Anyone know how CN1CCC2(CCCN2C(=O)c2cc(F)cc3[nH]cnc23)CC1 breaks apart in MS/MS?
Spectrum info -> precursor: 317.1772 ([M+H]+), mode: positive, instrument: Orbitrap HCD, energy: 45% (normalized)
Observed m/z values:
MAJOR	95.085,181.041 [C11H5N2O+]
MODERATE	44.049 [C2H6N+],67.054,138.127,163.030,180.057,192.057
